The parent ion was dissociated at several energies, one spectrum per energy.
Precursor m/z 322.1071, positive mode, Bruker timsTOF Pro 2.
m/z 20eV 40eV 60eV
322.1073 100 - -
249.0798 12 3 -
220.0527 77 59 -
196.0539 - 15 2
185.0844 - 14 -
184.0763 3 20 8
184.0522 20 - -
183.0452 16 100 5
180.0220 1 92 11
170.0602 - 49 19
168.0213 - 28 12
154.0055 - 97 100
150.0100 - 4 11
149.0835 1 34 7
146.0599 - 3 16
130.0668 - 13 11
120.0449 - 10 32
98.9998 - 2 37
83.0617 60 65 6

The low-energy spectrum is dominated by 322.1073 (C14H17ClN5O2+), the high-energy spectrum by 154.0055 (C7H5ClNO+).
How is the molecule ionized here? [M+H]+. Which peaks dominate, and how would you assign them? 196.0539 C10H11ClNO+, 184.0522 C9H11ClNO+, 180.0220 C9H7ClNO+, 168.0213 C8H7ClNO+, 154.0055 C7H5ClNO+, 150.0100 C8H5ClN+, 146.0599 C9H8NO+, 130.0668 C9H8N+. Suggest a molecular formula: C14H16ClN5O2. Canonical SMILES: CC1CN(Cc2cn(CC(N)=O)nn2)c2cccc(Cl)c2O1.
